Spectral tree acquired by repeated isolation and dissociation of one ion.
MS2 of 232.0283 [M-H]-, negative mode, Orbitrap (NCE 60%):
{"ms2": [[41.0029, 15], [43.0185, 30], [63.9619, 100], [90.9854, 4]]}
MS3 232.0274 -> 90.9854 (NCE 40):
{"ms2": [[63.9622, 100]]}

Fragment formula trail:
C8H10NO5S- -(C6H7NO3)-> C2H3O2S-
Q: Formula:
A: C8H11NO5S
Q: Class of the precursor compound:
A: Carboxylic acids and derivatives / Amino acids, peptides, and analogues
Q: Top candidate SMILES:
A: C1(=O)CC2N1C(C(=O)O)C(C)(C)S2(=O)=O
Q: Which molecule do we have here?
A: Sulbactam
